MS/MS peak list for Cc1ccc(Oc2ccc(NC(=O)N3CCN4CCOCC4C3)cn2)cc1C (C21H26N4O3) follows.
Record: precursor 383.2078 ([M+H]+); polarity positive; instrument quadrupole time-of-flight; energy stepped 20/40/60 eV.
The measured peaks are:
{"mz_array": [79.0547, 105.0704, 143.1186, 241.0989, 383.2083],
 "intensity_array": [2, 6, 9, 100, 5],
 "ion": ["C6H7+", "C8H9+", "C7H15N2O+", "C14H13N2O2+", "C21H27N4O3+"]}
Collision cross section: 207.0
